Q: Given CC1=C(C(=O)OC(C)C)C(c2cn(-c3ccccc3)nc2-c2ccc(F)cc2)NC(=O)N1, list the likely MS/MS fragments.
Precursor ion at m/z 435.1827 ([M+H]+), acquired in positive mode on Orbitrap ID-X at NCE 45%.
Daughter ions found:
393.135,29
332.118,5
315.093,6 (C20H12FN2O+)
306.140,16 (C19H17FN3+)
304.124,15 (C19H15FN3+)
291.093,4
289.114,5 (C19H14FN2+)
286.134,4 (C19H16N3+)
266.109,3 (C16H13FN3+)
239.098,100 (C15H12FN2+)
155.045,53 (C6H7N2O3+)
137.034,4 (C6H5N2O2+)
